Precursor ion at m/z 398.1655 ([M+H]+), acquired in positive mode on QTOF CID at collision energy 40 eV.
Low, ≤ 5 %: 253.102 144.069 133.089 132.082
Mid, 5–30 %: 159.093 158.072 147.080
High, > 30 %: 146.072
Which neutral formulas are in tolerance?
C20H23N5O2S (+2.5 ppm), C19H25ClF5N (-3.4 ppm), C16H29ClFN3O3S (-5.0 ppm); 106 CHNOPSFCl formulas within 10 ppm
Write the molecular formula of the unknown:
C20H23N5O2S
Annotated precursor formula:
C20H24N5O2S+
Double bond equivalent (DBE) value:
12
Structure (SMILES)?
CCS(=O)(=O)N1CCc2c(cccc2NCc2ncnn2-c2ccccc2)C1
Identity:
2-(ethanesulfonyl)-N-[(1-phenyl-1H-1,2,4-triazol-5-yl)methyl]-1,2,3,4-tetrahydroisoquinolin-5-amine
